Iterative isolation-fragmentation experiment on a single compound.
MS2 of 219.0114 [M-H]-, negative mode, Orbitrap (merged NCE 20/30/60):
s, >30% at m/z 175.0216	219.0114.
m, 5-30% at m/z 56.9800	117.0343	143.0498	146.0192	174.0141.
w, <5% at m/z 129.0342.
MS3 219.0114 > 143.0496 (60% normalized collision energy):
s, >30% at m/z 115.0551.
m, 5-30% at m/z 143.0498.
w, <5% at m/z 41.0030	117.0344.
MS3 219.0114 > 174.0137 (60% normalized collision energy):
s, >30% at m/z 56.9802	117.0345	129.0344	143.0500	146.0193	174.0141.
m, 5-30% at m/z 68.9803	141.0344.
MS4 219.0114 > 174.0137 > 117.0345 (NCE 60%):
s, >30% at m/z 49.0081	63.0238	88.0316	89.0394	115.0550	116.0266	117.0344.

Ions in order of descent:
C11H7O3S- -(CHO2)-> C10H6OS-
1. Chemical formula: C11H8O3S
2. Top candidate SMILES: O=C(O)c1ccc(-c2ccc(O)cc2)s1
